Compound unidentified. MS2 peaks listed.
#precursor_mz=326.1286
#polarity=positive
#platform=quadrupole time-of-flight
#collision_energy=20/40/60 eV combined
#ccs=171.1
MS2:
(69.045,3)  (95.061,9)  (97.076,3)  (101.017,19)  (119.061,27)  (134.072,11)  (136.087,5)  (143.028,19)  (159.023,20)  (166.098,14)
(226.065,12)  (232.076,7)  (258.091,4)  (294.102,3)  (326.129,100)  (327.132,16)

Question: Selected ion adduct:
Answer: [M+H]+
Question: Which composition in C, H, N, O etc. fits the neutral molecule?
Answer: C13H19N5O3S
Question: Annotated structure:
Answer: COC1CC(c2ncc[nH]2)N(S(=O)(=O)c2cn(C)c(C)n2)C1
